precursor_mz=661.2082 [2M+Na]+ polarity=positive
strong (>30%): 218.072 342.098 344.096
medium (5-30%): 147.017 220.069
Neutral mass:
319.1088
Elemental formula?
C16H18ClN3O2
Which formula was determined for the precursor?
C32H36Cl2N6NaO4+
Annotated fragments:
147.017 C5H4N2NaO2+
What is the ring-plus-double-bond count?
9
Inferred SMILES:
Cc1cc(NC(=O)N2CCCC2Cc2ccccc2Cl)no1
Structure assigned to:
2-[(2-chlorophenyl)methyl]-N-(5-methyl-1,2-oxazol-3-yl)pyrrolidine-1-carboxamide
Which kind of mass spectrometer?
Bruker timsTOF Pro 2
Which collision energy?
60 eV
CCS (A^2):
256.7
